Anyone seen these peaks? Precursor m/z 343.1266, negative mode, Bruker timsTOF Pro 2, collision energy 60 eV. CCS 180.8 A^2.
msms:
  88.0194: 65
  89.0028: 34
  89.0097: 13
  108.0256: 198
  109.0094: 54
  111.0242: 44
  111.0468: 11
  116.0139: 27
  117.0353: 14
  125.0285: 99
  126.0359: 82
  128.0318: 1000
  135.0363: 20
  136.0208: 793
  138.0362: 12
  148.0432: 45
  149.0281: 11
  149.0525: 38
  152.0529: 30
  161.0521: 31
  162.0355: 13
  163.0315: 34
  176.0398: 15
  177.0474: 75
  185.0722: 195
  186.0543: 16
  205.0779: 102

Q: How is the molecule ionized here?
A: [M-H]-
Q: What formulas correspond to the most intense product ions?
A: 136.0208 C7H3FNO-, 128.0318 C6H4F2N-, 108.0256 C6H3FN-
Q: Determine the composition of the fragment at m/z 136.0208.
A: C7H3FNO-
Q: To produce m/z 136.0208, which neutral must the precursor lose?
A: C12H14FNO
Q: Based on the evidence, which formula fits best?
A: C19H18F2N2O2
Q: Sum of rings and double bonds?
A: 11
Q: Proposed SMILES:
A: c1cc(F)c(NC(=O)C2CCCN2C(=O)Cc2ccccc2)cc1F
